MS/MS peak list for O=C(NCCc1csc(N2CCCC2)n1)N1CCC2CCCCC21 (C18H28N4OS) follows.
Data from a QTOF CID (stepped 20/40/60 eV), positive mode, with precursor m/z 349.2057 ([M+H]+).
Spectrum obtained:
Intense: [181.0804 [C9H13N2S+]	224.0861 [C10H14N3OS+]]
Moderate: [85.0111	126.1287 [C8H16N+]	139.0335 [C6H7N2S+]	183.0770	349.2067 [C18H29N4OS+]]
Faint: [168.0725 [C8H12N2S+]	226.0829]
CCS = 186.8
